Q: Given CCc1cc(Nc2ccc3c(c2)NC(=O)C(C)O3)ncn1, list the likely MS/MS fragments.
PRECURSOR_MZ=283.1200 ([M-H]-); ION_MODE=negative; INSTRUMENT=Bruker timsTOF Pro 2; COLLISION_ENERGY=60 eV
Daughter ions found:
Strong [over 30%]: 120.056 [C6H6N3-] 122.072 [C6H8N3-] 143.025 [C8H3N2O-] 212.083 [C12H10N3O-] 213.092 237.079 [C13H9N4O-] 238.087 239.094 [C13H11N4O-]
Medium [5 to 30%]: 107.049 118.029 [C7H4NO-] 132.032 [C7H4N2O-] 146.071 157.040 [C9H5N2O-] 196.052 [C11H6N3O-] 197.059 198.066 [C11H8N3O-] 211.075 223.063 [C12H7N4O-] 224.072 225.077 [C12H9N4O-]
CCS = 172.8
